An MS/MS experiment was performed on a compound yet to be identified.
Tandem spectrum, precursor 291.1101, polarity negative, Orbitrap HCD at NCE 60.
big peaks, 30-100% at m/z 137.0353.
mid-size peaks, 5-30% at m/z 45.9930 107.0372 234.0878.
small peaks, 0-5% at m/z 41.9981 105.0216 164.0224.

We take [M-H]-, so the intact neutral weighs 291.1101 + 1.0073 = 292.1174 Da.
Filtering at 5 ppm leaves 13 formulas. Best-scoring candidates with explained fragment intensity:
C13H16N4O4 +0.8 ppm, 100%
C10H17FN4O5 -3.2 ppm, 91%
C8H17ClN8O2 +3.7 ppm, 100%
Tied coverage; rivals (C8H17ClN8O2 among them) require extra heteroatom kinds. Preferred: C13H16N4O4, +0.8 ppm, RDBE 8.
Observed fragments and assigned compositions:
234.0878 C11H12N3O3-, loss of C2H3NO
137.0353 C6H5N2O2-, loss of C7H10N2O2
45.9930 NO2-, loss of C13H15N3O2
Interpreted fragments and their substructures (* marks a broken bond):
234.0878 *N1CCCC1C(=O)Nc1ccc([N+](=O)[O-])cc1
137.0353 *Nc1ccc([N+](=O)[O-])cc1
Hence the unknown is NCC(=O)N1CCCC1C(=O)Nc1ccc([N+](=O)[O-])cc1, corresponding to C13H16N4O4.
